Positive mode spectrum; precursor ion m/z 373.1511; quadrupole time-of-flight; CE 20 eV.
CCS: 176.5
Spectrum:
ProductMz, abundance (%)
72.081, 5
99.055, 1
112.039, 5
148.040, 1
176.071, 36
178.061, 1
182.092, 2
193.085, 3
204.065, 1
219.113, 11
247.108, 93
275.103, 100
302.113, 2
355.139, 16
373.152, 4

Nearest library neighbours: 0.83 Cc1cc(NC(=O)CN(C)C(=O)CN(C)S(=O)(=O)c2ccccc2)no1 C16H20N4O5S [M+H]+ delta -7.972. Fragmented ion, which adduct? [M+H]+. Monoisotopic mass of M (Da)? 372.1434. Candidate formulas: C18H20N4O5 (+1.2 ppm), C17H24O9 (+4.8 ppm), C18H20F4N2O2 (-6.1 ppm); 101 CHNOPSFCl formulas within 10 ppm. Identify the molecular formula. C18H20N4O5. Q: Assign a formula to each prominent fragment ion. 355.139 C18H19N4O4+; 275.103 C14H15N2O4+; 247.108 C13H15N2O3+; 219.113 C12H15N2O2+; 176.071 C10H10NO2+. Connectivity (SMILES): CCOc1cc(C#N)ccc1OCC(=O)N(C)CC(=O)Nc1cc(C)on1.
